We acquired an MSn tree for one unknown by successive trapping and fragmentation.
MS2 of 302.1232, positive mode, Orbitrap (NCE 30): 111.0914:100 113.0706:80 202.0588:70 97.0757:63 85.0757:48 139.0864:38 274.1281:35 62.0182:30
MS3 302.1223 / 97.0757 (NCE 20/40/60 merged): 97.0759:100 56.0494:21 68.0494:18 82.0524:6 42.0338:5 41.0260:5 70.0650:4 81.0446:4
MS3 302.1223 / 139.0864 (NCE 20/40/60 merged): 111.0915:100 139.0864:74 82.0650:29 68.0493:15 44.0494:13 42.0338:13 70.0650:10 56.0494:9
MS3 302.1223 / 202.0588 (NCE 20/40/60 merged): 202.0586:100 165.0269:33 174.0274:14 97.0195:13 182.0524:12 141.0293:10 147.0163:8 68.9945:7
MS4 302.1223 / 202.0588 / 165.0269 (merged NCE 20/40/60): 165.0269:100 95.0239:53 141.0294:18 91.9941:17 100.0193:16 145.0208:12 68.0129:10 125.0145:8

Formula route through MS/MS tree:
C12H15F3N5O+, minus C7H6F3N3O gives C5H9N2+
C12H15F3N5O+, minus C5H4F3N3 gives C7H11N2O+
C12H15F3N5O+, minus C4H8N2O gives C8H7F3N3+, minus FH4N gives C8H3F2N2+
Precursor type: [M+H]+
Molecular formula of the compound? C12H14F3N5O
Predicted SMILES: O=C1CN(C2CN(c3nccc(C(F)(F)F)n3)C2)CCN1
